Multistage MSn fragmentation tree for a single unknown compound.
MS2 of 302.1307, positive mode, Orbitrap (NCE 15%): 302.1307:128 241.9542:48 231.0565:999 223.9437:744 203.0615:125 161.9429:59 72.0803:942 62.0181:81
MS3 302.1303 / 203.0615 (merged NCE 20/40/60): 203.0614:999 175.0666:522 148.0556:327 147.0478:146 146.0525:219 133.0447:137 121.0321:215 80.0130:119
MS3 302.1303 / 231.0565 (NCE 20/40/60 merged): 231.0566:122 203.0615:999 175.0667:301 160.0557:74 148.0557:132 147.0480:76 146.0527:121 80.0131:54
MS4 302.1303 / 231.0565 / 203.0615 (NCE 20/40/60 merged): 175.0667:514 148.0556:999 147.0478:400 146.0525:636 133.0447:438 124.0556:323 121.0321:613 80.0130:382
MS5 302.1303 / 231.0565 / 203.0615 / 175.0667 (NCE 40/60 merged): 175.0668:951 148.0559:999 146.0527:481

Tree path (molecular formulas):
C16H17FN3O2+, minus C5H9NO gives C11H8FN2O+
C16H17FN3O2+, minus C4H9N gives C12H8FN2O2+, minus CO gives C11H8FN2O+, minus CO gives C10H8FN2+
Which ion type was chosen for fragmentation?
[M+H]+
What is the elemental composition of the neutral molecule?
C16H16FN3O2
Proposed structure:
O=c1ccc(-c2ccccc2F)nn1CC(=O)N1CCCC1
